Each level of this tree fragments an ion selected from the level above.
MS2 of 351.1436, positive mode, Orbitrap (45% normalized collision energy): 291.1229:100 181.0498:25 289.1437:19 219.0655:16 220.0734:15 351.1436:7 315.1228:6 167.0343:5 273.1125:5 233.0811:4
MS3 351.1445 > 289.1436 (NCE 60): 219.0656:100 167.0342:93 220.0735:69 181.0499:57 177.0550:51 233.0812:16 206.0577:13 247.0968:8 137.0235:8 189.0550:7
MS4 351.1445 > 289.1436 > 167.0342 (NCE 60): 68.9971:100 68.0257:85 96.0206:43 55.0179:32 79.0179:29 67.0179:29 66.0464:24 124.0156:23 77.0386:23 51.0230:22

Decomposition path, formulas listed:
C18H23O7+ -(CH2O3)-> C17H21O4+
{"adduct": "[M+H]+", "formula": "C18H22O7", "name": "7-(5,7-Dimethoxy-4-oxochromen-2-yl)-6-hydroxyheptanoic acid", "smiles": "COc1cc(OC)c2c(=O)cc(CC(O)CCCCC(=O)O)oc2c1"}
